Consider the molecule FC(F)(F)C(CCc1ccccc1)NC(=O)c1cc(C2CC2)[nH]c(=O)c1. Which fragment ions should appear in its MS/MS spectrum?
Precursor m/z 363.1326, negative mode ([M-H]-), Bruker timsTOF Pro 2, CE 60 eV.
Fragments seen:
68.996:700[CF3-] 106.067:559[C7H8N-] 116.050:277[C8H6N-] 132.045:531[C8H6NO-] 134.062:999 143.050:561 159.057:944 183.055:482[C11H7N2O-] 211.050:251 212.058:211 217.044:317 231.056:369
CCS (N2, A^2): 194.1
